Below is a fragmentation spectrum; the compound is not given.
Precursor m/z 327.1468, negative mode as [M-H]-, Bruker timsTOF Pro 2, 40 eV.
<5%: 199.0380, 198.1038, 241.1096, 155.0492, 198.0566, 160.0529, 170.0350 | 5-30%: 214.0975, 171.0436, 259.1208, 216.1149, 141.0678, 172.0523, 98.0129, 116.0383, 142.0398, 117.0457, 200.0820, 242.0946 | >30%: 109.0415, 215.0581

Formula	C17H20N4O3
Groups	amide; benzene ring
Smiles	CC(C)C(NC(=O)c1cccc(-c2noc(C3CC3)n2)c1)C(N)=O
